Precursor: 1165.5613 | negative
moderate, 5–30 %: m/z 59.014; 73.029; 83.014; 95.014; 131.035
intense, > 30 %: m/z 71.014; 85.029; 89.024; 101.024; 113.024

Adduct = [M+HCOO]-
Formula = C54H88O24
Diagnostic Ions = 113.024 = hexuronic-acid or hexose ring fragment, 59.014 = acetate or sugar cross-ring ion
Np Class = Terpenoids > Triterpenoids
Smiles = O1CC(OC2OC(CO)C(O)C(O)C2OC2OCC(O)C(O)C2O)C(O)C(OC2OC(CO)C(O)C(O)C2O)C1OC1CCC2(C)C(CCC3(C)C2CCC24OCC5(C(O)CC32C)C(OC(C)=O)CC(C)(C)CC54)C1(C)CO
Reported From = Anagallis arvensis
Instrument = Orbitrap ID-X
Collision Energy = stepped or merged NCE 15/20/60
